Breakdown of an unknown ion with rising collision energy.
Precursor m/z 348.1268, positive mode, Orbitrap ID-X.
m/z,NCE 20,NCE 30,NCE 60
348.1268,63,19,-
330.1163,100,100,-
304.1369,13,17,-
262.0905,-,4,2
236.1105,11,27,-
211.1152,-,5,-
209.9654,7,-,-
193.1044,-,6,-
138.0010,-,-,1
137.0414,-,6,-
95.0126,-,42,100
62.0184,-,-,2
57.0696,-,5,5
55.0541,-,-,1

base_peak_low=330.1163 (C18H20NO3S+); base_peak_high=95.0126 (C5H3O2+)
What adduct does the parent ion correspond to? [M+H]+
Formula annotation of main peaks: 330.1163 C18H20NO3S+, 304.1369 C17H22NO2S+, 236.1105 C13H18NOS+, 95.0126 C5H3O2+
Which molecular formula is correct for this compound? C18H21NO4S
Structure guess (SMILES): CC(C)(C)C1CCc2c(sc(NC(=O)c3ccco3)c2C(=O)O)C1
Give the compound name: CaCCinh-A01
